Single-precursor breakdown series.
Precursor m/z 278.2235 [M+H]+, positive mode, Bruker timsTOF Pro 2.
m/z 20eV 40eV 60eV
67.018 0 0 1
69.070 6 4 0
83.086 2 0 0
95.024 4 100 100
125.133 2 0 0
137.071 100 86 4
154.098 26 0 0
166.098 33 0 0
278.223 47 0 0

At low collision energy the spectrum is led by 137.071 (C7H9N2O+); at high energy, 95.024 (C4H3N2O+) takes over.
Fragments	166.098 C8H12N3O+; 154.098 C7H12N3O+; 137.071 C7H9N2O+; 95.024 C4H3N2O+
Formula	C16H27N3O
Name	3-[2,3-bis(propan-2-yl)azetidine-1-carbonyl]-1-(propan-2-yl)-1H-pyrazole
Smiles	CC(C)C1CN(C(=O)c2ccn(C(C)C)n2)C1C(C)C
